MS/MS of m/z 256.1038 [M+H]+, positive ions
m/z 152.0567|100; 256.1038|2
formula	C9H13N5O4
fragments	152.0567 C5H6N5O+
class	Organoheterocyclic compounds > Imidazopyrimidines > Purines and purine derivatives
np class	Alkaloids / Pseudoalkaloids
smiles	C(O)C(CO)OCn1cnc2c(=O)nc(N)[nH]c21
name	Ganciclovir
reported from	Homo sapiens, Acremonium persicinum
instrument	Orbitrap ID-X
collision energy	NCE 15
